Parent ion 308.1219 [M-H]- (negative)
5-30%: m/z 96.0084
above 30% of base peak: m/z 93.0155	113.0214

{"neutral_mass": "309.1289", "candidate_formulas": "C15H17F2N3O2 (+0.9 ppm), C17H21ClFNO (-1.3 ppm), C10H18ClF2N7 (+3.7 ppm), C9H20ClN7O3 (-7.9 ppm), C13H16F5N3 (+8.9 ppm); 31 CHNOPSFCl formulas within 10 ppm", "formula": "C15H17F2N3O2", "smiles": "CCc1cc(CNC(=O)NC(C)c2ccc(F)c(F)c2)on1", "instrument": "Bruker timsTOF Pro 2", "collision_energy": "60 eV", "ccs": "172.2"}
